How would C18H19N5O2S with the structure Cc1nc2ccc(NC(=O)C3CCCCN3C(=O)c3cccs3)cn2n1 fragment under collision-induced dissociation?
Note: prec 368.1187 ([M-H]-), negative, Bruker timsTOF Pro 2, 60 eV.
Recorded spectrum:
m/z & Abundance & label \\
78.021 & 6 &  \\
82.995 & 100 & C4H3S- \\
106.041 & 4 &  \\
132.045 & 10 &  \\
146.060 & 3 &  \\
147.068 & 32 & C7H7N4- \\
157.074 & 2 &  \\
173.046 & 17 & C8H5N4O- \\
194.063 & 3 & C10H12NOS- \\
198.055 & 3 &  \\
213.077 & 22 & C11H9N4O- \\
241.109 & 26 & C13H13N4O- \\
